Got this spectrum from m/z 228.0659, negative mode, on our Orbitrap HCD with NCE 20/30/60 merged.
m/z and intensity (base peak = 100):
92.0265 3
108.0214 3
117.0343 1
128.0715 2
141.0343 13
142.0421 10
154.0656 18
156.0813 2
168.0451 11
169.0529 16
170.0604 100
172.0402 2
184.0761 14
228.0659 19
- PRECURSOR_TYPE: [M-H]-
- What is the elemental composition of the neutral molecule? C13H11NO3
- Structural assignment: O=C(O)c1cncc(-c2ccc(OC)cc2)c1
